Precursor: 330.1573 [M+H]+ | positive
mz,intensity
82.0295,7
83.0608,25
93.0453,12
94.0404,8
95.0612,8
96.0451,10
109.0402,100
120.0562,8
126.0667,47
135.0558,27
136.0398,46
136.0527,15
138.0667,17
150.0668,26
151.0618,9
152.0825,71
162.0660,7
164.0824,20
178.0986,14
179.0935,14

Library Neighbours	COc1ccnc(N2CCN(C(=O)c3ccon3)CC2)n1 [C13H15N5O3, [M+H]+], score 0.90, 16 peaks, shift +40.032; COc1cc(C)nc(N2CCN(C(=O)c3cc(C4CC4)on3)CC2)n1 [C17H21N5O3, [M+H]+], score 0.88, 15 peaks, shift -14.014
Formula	C16H19N5O3
Groups	amide, methoxy, piperazine, pyrimidine
Name	2-[4-(5-cyclopropyl-1,2-oxazole-3-carbonyl)piperazin-1-yl]-4-methoxypyrimidine
Smiles	COc1ccnc(N2CCN(C(=O)c3cc(C4CC4)on3)CC2)n1
Instrument	Bruker timsTOF Pro 2
Collision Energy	60 eV
Ccs	174.9
